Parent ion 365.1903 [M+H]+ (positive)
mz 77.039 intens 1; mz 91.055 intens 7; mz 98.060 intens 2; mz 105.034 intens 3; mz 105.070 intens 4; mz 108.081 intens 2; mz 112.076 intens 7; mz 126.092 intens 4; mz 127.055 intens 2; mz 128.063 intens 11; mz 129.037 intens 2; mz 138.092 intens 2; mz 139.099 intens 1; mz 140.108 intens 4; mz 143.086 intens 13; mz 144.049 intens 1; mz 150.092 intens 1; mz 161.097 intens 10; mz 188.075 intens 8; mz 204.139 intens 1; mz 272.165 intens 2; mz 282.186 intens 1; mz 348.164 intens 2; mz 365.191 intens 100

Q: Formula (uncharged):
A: C19H28N2O3S
Q: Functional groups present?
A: amide; benzene ring; morpholine
Q: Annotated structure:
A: C12(CCS(=N)(=O)CC1)CN(C(=O)CCC(C)c1ccccc1)CCO2
Q: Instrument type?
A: Bruker timsTOF Pro 2
Q: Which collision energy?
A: 20/40/60 eV combined
Q: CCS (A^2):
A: 186.8
